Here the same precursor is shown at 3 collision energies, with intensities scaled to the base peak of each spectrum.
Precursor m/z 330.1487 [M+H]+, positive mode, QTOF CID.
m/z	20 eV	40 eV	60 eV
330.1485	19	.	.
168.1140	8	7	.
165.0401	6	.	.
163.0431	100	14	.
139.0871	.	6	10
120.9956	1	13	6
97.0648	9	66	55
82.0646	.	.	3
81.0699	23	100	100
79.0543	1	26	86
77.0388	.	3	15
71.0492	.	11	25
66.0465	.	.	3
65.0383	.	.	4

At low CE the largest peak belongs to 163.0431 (C6H11O3S+); by high CE, 81.0699 (C6H9+) is largest.
Question: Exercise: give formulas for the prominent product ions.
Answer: 163.0431 C6H11O3S+; 139.0871 C7H11N2O+; 120.9956 C3H5O3S+; 97.0648 C6H9O+; 81.0699 C6H9+; 79.0543 C6H7+; 71.0492 C4H7O+
Question: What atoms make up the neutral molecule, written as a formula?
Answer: C14H23N3O4S
Question: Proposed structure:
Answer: Cc1noc(C2CCCN(S(=O)(=O)CCC3CCCO3)C2)n1
